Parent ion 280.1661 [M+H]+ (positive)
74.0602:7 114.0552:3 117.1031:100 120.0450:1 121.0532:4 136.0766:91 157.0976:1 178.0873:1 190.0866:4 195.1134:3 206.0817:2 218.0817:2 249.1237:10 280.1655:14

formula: C14H21N3O3
fragments: 249.1237 C13H17N2O3+; 190.0866 C11H12NO2+; 136.0766 C8H10NO+; 117.1031 C5H13N2O+; 74.0602 C3H8NO+
rdbe: 6
smiles: C(CN(C)C(=O)CNc1ccccc1OC)C(=O)NC
instrument: Bruker timsTOF Pro 2
collision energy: 20 eV
ccs: 163.9
